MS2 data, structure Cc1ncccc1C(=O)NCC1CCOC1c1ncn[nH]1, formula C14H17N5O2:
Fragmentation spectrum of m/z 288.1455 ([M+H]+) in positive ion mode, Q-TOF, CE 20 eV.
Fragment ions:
{288.146 | 100 = C14H18N5O2+; 152.083 | 25 = C7H10N3O+; 149.072 | 18 = C8H9N2O+; 140.083 | 20 = C6H10N3O+; 137.072 | 2 = C7H9N2O+; 122.072 | 6 = C6H8N3+; 120.045 | 42 = C7H6NO+; 92.050 | 4 = C6H6N+}
Ion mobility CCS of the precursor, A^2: 167.4
